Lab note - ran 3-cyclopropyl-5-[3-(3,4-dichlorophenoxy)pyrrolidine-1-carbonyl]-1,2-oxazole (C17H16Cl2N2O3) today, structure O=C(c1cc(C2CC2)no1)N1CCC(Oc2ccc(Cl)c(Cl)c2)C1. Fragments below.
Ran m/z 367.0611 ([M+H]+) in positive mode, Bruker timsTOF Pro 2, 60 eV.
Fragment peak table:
{70.066;32%,80.050;52%,108.045;38%,132.961;61%,136.040;83%,144.961;23%,145.065;25%,158.977;100%}
Ion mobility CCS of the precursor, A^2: 191.0
